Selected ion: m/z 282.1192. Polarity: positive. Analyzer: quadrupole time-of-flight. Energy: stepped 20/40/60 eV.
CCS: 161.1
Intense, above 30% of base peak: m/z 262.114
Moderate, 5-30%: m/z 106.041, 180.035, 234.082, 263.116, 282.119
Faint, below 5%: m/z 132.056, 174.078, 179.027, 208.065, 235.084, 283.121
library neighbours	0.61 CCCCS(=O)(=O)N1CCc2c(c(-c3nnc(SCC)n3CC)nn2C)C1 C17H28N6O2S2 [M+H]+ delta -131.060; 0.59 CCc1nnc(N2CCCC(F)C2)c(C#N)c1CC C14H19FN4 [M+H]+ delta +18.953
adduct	[M+H]+
neutral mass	281.1110
candidate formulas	C13H22Cl2FN (+2.1 ppm), C10H19NO8 (+3.0 ppm), C12H16FN5S (+3.1 ppm); 20 CHNOPSFCl formulas within 10 ppm
formula	C12H16FN5S
smiles	n1(CC)c(SCC(C)(C)F)nnc1-c1cnccn1
